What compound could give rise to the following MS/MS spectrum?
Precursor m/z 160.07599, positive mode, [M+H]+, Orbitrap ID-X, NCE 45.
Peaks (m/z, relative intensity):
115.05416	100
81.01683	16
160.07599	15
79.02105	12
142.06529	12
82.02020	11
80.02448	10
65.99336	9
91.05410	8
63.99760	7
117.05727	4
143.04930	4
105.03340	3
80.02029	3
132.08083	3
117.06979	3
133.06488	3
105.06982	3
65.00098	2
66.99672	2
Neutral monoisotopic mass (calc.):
159.0684
What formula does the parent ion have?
C10H10NO+
What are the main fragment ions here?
142.06529 C10H8N+, 115.05416 C9H7+, 91.05410 C7H7+
Identify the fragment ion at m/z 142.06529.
C10H8N+
From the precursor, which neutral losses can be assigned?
H2O (water) to 142.06529
Indicative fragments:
105.03340 = benzoyl; 91.05410 = benzyl/tropylium
Molecular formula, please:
C10H9NO
Ring/double-bond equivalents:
7
Which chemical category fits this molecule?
Indanones
What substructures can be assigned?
ketone, benzene ring
Structure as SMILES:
NC=C1Cc2ccccc2C1=O
What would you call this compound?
Drinidene
